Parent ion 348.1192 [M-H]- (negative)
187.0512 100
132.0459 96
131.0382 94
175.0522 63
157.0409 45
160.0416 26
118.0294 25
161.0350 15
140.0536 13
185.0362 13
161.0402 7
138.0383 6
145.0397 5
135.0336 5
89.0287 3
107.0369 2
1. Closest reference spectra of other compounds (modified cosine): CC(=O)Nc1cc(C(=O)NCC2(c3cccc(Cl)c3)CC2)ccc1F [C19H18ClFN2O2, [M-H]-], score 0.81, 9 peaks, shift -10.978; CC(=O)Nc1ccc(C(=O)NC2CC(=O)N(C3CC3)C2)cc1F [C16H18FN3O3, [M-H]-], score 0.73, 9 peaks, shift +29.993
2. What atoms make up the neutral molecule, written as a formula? C17H20FN3O2S
3. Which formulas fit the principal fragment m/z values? 187.0512 C10H7N2O2-; 175.0522 C9H7N2O2-; 157.0409 C9H5N2O-; 132.0459 C8H6NO-; 131.0382 C8H5NO-
4. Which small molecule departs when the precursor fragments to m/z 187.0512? C7H12FNS
5. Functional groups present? amide; benzene ring; thiazole; aryl fluoride
6. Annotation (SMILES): CCc1nc(CCNC(=O)c2ccc(F)c(NC(C)=O)c2)sc1C
7. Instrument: Bruker timsTOF Pro 2
8. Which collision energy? 60 eV
9. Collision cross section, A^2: 181.4
